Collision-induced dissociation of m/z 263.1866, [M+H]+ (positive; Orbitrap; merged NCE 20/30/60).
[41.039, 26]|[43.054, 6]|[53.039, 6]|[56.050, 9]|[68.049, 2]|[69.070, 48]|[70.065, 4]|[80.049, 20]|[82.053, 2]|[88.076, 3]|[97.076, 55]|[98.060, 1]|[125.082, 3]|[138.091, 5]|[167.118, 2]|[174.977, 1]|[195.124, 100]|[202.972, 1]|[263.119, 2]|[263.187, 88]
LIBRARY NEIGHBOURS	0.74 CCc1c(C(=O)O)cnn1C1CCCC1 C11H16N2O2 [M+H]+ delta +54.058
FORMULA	C14H22N4O
FRAGMENTS	195.124 C9H15N4O+, 80.049 C5H6N+, 70.065 C4H8N+, 69.070 C5H9+, 56.050 C3H6N+, 53.039 C4H5+, 43.054 C3H7+, 41.039 C3H5+
SMILES	CC1CC(n2nnc3c2CN(C(=O)C(C)C)CC3)C1
